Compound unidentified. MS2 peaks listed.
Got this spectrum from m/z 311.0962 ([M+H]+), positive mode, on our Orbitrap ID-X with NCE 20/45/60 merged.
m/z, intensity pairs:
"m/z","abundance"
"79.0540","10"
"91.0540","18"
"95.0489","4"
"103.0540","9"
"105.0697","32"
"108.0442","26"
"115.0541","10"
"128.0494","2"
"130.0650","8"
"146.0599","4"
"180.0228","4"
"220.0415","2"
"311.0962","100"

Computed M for [M+H]+: 311.0962 - 1.0073 = 310.0889
For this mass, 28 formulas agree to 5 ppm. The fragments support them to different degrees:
C16H14N4OS +0.3 ppm, 100%
C15H16ClFN2O2 +1.6 ppm, 100%
C13H15FN4O2S -3.4 ppm, 100%
Tie-break: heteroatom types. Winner C16H14N4OS (+0.3 ppm, RDBE 12); runner-up C15H16ClFN2O2 needs more element kinds.
Identify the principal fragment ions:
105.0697 C8H9+, loss of C8H6N4OS
103.0540 C8H7+, loss of C8H8N4OS
91.0540 C7H7+, loss of C9H8N4OS; benzyl/tropylium
79.0540 C6H7+, loss of C10H8N4OS
Substructure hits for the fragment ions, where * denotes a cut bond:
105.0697 *CCc1ccccc1
103.0540 *CCc1ccccc1
91.0540 *Cc1ccccc1
79.0540 *c1ccccc1
Formula C16H14N4OS - structure Cc1occc1-c1nnc2sc(CCc3ccccc3)nn12.
